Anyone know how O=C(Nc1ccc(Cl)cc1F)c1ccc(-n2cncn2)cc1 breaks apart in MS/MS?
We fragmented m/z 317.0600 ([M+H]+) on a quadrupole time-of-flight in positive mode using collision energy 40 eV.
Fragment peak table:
over 30%: 145.064 / 317.061. 5 to 30%: 104.026 / 119.061 / 144.002 / 172.051. up to 5%: 90.047 / 117.045 / 118.029 / 118.041 / 118.052 / 144.056 / 185.065.
CCS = 185.7
